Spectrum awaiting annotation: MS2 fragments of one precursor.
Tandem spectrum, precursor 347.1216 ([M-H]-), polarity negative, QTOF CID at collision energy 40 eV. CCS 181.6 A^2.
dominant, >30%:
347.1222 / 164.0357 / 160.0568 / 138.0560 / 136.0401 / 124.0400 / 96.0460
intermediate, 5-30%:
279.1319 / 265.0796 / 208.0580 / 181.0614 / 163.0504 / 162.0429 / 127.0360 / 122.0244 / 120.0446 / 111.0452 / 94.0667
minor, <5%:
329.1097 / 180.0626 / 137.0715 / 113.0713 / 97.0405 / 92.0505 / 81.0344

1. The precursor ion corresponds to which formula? C18H17F2N2O3-
2. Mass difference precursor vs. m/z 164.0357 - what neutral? C10H11F2N
3. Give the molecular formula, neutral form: C18H18F2N2O3
4. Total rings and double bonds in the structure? 10
5. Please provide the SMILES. Cc1cc(O)cc(=O)n1CC(=O)NC1CCCc2c(F)cc(F)cc21
